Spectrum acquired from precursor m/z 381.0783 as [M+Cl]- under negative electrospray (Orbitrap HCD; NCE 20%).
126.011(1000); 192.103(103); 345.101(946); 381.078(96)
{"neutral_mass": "346.1084", "formula": "C18H19ClN2O3", "rdbe": "10", "groups": "urea; benzene ring; aryl chloride", "name": "N-(4-chlorophenyl)-N'-[3-(tetrahydro-2-furanylmethoxy)phenyl]urea", "smiles": "C(=O)(Nc1ccc(Cl)cc1)Nc1cccc(OCC2CCCO2)c1"}
